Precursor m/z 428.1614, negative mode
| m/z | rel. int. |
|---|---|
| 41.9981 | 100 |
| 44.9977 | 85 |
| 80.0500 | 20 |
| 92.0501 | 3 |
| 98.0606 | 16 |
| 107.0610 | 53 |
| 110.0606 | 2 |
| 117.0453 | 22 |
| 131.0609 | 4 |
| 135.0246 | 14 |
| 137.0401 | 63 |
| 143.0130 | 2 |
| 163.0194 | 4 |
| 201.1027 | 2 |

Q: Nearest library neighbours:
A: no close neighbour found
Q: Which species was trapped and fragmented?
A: [M+HCOO]-
Q: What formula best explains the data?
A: C21H22FN3O3
Q: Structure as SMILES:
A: NC(=O)C1CCN(c2ccccc2NC(=O)C2Cc3cc(F)ccc3O2)CC1
Q: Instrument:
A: Orbitrap ID-X
Q: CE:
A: 60% (normalized)
